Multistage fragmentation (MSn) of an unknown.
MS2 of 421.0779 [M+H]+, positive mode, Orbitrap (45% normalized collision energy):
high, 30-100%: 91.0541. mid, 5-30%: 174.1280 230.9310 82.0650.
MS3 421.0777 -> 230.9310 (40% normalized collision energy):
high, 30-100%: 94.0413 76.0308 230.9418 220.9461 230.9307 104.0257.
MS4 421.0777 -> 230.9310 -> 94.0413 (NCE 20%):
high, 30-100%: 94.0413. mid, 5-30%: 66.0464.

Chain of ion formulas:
C19H22IN2O+ -(C12H18N2)-> C7H4IO+
formula	C19H21IN2O
smiles	O=C(NC1CCN(Cc2ccccc2)CC1)c1ccc(I)cc1
name	4-IBP
